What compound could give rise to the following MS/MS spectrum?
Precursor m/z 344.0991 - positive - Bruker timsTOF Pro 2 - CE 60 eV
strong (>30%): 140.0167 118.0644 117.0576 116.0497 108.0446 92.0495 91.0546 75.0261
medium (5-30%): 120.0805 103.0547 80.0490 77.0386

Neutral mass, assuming [M+H]+: 344.0991 - 1.0073 = 343.0918 Da.
Formula: C15H21NO4S2, +1.8 ppm, RDBE 6 (one of 82 candidates at 10 ppm).
How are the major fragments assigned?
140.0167 C6H6NOS+, loss of C9H16O3S
120.0805 C8H10N+, loss of C7H12O4S2
118.0644 C8H8N+, loss of C7H14O4S2
117.0576 C8H7N+, loss of C7H15O4S2
116.0497 C8H6N+, loss of C7H16O4S2
92.0495 C6H6N+, loss of C9H16O4S2
75.0261 C3H7S+, loss of C12H15NO4S
Structure: CSC(C)C(=O)Nc1ccc(S(=O)(=O)CC2CCCO2)cc1 (C15H21NO4S2).
